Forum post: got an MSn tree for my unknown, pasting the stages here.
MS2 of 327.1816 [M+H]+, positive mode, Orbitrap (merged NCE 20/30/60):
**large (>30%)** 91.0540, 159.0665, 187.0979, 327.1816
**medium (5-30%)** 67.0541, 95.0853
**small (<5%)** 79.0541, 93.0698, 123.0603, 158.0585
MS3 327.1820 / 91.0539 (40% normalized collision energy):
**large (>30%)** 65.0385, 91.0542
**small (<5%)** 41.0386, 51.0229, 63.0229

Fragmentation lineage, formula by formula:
C18H23N4O2+, minus C11H16N4O2 gives C7H7+
Give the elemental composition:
C18H22N4O2
SMILES:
CCn1c(NC(=O)CCC2CCOCC2)nc2cc(C#N)ccc21
